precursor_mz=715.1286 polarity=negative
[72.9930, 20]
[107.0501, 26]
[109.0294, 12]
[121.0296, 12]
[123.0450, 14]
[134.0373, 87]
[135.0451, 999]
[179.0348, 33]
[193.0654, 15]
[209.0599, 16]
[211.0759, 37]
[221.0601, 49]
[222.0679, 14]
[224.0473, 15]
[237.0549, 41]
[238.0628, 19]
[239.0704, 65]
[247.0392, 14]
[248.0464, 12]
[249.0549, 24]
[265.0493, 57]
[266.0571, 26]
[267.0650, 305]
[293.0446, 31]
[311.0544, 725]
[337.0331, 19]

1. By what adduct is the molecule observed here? [M-H]-
2. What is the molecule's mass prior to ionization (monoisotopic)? 716.1377
3. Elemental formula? C36H28O16
4. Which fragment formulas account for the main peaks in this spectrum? 311.0544 C17H11O6-; 267.0650 C16H11O4-; 265.0493 C16H9O4-; 239.0704 C15H11O3-; 237.0549 C15H9O3-; 221.0601 C15H9O2-; 135.0451 C8H7O2-; 134.0373 C8H6O2-
5. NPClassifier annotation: Shikimates and Phenylpropanoids > Lignans
6. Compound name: Schizotenuin A
7. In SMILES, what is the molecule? O=C(C=Cc1cc(O)c2oc(-c3ccc(O)c(O)c3)c(C(=O)OC(Cc3ccc(O)c(O)c3)C(=O)O)c2c1)OC(Cc1ccc(O)c(O)c1)C(=O)O
8. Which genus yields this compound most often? Lycopus
9. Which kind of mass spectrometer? Orbitrap ID-X
10. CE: NCE 60%
